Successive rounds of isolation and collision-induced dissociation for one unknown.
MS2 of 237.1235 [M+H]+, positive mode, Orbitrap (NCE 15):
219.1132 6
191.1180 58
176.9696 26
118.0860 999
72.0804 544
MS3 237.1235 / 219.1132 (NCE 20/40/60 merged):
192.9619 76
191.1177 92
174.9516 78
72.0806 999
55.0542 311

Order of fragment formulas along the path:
C12H17N2O3+, minus H2O gives C12H15N2O2+
Question: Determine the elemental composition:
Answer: C12H16N2O3
Question: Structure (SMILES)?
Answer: CC(C)C(NC(=O)Nc1ccccc1)C(=O)O
Question: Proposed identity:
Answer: 2-[(anilinocarbonyl)amino]-3-methylbutanoic acid
